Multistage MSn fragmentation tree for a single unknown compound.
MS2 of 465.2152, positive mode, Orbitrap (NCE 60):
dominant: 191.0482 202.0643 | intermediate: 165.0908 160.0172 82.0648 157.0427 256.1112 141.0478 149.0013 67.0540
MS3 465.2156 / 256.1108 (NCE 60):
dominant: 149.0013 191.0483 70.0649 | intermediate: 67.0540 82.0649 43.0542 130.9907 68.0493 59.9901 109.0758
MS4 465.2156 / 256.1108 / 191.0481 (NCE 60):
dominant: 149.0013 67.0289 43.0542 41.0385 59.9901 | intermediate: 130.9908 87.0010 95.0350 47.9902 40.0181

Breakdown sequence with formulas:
C22H33N4O5S+, minus C11H15NO3 gives C11H18N3O2S+
Q: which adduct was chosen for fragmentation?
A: [M+H]+
Q: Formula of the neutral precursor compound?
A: C22H32N4O5S
Q: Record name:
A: N-[2-(3,4-DIMETHOXYPHENYL)ETHYL]-1-{[1-(PROPAN-2-YL)-1H-IMIDAZOL-4-YL]SULFONYL}PIPERIDINE-4-CARBOXAMIDE
Q: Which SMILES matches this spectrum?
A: C(Cc1ccc(OC)c(OC)c1)NC(=O)C1CCN(S(=O)(=O)c2cn(C(C)C)cn2)CC1
